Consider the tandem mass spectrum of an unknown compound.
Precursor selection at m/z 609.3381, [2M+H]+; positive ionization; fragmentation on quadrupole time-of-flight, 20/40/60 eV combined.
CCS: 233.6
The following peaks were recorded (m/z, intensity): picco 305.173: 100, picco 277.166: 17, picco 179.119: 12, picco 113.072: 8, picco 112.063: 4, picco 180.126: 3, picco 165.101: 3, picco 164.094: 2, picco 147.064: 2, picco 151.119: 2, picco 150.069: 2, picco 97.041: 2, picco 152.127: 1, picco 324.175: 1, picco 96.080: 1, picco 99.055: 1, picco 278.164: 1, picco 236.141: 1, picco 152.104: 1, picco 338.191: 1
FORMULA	C14H20N6O2
SMILES	C(=O)(Cc1cnnn1C)NC1CCCC1Oc1cnn(C)c1
